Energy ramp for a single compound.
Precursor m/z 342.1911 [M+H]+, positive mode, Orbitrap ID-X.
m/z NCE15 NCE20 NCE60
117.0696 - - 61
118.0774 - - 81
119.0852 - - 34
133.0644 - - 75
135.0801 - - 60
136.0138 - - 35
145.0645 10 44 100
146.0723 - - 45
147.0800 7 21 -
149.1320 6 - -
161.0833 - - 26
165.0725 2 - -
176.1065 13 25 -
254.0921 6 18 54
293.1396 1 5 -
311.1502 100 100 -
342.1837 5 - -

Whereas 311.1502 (C17H19N4O2+) is the most intense fragment under gentle conditions, 145.0645 (C10H9O+) prevails under harsh ones.
Which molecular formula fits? C18H23N5O2. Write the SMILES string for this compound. c1(C(=O)Nc2cn[nH]c2C(=O)NC2CC2)cc(C)c(CNC)c(C)c1.
